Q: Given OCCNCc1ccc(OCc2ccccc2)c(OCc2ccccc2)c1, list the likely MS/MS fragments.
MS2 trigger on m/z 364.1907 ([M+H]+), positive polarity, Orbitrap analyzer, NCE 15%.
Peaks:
303.1378 : 17 <C21H19O2+> / 211.0754 : 6 <C14H11O2+> / 181.1010 : 100 <C14H13+> / 123.0439 : 16 / 91.0541 : 39 <C7H7+>
